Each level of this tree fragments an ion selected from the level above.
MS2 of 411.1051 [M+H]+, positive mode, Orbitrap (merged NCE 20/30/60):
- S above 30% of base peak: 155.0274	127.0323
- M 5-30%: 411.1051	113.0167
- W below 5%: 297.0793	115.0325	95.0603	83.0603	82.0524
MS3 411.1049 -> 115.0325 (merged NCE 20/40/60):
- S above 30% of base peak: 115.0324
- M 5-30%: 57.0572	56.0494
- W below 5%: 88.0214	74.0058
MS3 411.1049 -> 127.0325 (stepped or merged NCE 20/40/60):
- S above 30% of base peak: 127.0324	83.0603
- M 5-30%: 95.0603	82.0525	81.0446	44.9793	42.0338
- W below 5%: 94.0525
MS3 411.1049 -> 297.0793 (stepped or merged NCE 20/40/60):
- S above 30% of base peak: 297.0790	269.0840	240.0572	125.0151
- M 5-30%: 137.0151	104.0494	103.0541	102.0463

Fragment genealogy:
C21H20ClN4OS+ -(C17H13ClN2O)-> C4H7N2S+
C21H20ClN4OS+ -(C16H13ClN2O)-> C5H7N2S+
C21H20ClN4OS+ -(C4H6N2S)-> C17H14ClN2O+
Q: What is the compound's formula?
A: C21H19ClN4OS
Q: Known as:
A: 2-[5-(4-chlorophenyl)-3-phenyl-4,5-dihydro-1H-pyrazol-1-yl]-2-oxoethyl 1-methyl-1H-imidazol-2-yl sulfide
Q: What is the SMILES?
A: Cn1ccnc1SCC(=O)N1N=C(c2ccccc2)CC1c1ccc(Cl)cc1
